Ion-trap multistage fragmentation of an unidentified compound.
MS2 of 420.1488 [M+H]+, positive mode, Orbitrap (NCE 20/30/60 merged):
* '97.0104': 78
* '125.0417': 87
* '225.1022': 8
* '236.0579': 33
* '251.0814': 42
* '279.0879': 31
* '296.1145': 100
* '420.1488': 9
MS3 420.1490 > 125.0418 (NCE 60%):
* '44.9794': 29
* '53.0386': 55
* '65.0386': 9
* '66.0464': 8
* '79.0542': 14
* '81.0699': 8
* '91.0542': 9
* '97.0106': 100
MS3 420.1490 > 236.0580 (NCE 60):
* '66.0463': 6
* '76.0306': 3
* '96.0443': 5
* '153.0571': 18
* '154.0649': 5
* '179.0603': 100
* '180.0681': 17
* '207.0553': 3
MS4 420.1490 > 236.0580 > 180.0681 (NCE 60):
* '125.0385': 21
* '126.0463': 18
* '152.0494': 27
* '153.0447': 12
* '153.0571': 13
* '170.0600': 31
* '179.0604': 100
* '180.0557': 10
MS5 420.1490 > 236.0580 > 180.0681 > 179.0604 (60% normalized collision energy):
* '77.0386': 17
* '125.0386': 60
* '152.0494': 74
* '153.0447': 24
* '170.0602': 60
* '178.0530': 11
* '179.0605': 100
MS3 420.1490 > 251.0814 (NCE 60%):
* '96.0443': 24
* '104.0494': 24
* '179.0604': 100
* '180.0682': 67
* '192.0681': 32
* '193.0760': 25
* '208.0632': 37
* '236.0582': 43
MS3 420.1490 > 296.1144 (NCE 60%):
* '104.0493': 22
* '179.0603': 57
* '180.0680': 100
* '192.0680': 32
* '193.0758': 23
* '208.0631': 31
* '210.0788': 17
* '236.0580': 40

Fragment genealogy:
C22H22N5O2S+ -(C15H13N5O2)-> C7H9S+
C22H22N5O2S+ -(C7H8S)-> C15H14N5O2+
Q: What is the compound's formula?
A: C22H21N5O2S
Q: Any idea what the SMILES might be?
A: CCC(NC(=O)c1nnn(-c2ccccc2OC)c1-c1ccccn1)c1cccs1
